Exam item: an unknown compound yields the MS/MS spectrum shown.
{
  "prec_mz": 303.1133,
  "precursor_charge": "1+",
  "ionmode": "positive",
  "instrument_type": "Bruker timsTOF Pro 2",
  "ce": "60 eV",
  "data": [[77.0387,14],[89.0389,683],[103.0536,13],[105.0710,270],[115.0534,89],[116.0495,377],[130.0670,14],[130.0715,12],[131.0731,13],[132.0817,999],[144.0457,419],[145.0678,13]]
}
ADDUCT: [M+H-NH3]+
FORMULA: C19H17N3O2
GROUPS: amide; benzene ring; indole
SMILES: c12ccccc1[nH]c(C(=O)N1CCc3ccccc3C1C(N)=O)c2
